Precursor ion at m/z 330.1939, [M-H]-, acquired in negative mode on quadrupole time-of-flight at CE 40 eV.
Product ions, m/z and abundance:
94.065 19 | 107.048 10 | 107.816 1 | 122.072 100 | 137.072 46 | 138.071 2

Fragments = 137.072 C7H9N2O-; 122.072 C6H8N3-; 94.065 C6H8N-
Formula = C17H25N5O2
Name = N-[1-(5-ethyl-1H-1,2,4-triazol-3-yl)ethyl]-2,5-dimethyl-1-(oxolan-3-yl)-1H-pyrrole-3-carboxamide
Smiles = CCc1nc(C(C)NC(=O)c2cc(C)n(C3CCOC3)c2C)n[nH]1
